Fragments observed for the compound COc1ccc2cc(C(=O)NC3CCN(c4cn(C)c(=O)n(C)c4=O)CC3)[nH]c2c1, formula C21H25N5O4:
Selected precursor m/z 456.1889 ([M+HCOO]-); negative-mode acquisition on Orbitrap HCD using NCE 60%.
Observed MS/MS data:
large, >30%	131.0369
medium, 5-30%	174.0426; 395.1592
small, <5%	41.9980 [CNO-]; 146.0603; 189.0660
